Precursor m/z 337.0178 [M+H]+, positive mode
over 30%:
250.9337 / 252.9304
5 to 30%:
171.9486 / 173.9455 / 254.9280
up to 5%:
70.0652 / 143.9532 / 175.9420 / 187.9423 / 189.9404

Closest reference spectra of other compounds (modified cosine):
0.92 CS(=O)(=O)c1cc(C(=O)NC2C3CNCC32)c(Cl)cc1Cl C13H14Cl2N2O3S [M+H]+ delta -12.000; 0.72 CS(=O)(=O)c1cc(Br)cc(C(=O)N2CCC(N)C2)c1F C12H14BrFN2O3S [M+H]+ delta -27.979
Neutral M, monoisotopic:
336.0102
Which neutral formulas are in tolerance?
C12H14Cl2N2O3S (+0.9 ppm), C18H6ClFN2O2 (+1.0 ppm), C10H19Cl2O4PS (-4.0 ppm), C10H4N6O8 (+4.4 ppm), C10H12N2O7S2 (+5.7 ppm); 116 CHNOPSFCl formulas within 10 ppm
Which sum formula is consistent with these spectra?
C12H14Cl2N2O3S
Assign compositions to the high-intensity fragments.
250.9337 C8H5Cl2O3S+
Loss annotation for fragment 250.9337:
C4H10N2
Write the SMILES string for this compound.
O=S(C)(=O)c1cc(C(=O)N2CCC(N)C2)c(Cl)cc1Cl
Instrument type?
Bruker timsTOF Pro 2
Which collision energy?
40 eV
CCS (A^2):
172.5
